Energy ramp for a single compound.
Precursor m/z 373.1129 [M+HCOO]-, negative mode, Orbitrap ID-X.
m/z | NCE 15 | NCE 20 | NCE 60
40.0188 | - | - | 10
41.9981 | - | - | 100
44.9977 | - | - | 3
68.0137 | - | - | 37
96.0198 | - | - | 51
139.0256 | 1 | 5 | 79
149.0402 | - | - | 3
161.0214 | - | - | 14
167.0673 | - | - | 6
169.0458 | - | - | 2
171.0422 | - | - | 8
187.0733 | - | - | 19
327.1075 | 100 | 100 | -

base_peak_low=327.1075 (C14H14F3N4O2-); base_peak_high=41.9981 (CNO-)
Assign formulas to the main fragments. 327.1075 C14H14F3N4O2-; 187.0733 C10H10F3-; 139.0256 C4H3N4O2-; 96.0198 C3H2N3O-; 41.9981 CNO-. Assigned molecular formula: C14H15F3N4O2. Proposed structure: CC(C)(C(=O)NCc1n[nH]c(=O)[nH]1)c1cccc(C(F)(F)F)c1.
